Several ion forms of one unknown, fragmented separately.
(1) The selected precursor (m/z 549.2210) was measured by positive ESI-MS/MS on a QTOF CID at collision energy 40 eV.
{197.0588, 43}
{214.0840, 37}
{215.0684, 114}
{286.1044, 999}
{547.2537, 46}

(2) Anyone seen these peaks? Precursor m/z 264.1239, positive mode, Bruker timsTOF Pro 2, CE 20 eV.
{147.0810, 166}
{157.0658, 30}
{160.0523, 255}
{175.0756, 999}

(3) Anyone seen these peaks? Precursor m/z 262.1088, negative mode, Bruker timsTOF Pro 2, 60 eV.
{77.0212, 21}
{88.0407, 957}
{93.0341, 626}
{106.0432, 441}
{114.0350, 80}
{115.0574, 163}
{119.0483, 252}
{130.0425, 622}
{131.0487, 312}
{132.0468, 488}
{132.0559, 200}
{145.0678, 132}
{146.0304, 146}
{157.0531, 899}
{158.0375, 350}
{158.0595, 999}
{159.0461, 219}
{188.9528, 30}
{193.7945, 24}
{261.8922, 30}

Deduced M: 263.1159 from 549.2210 as [2M+Na]+; 263.1166 from 264.1239 as [M+H]+; 263.1161 from 262.1088 as [M-H]-.
{"formula": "C14H17NO4", "fragments": "from the [2M+Na]+ precursor, 286.1044 C14H17NNaO4+; 214.0840 C11H13NNaO2+; 197.0588 C13H9O2+", "name": "(2R)-2-{[2-(2-methoxyphenyl)cyclopropyl]formamido}propanoic acid", "smiles": "C(=O)(O)C(C)NC(=O)C1CC1c1ccccc1OC"}
